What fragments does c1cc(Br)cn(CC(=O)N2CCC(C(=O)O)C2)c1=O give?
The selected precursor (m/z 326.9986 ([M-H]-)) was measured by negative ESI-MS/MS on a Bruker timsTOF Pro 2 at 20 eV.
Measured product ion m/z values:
- 5-30%: 283.007, 114.055, 78.920
- above 30% of base peak: 326.999, 185.956
Collision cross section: 167.0
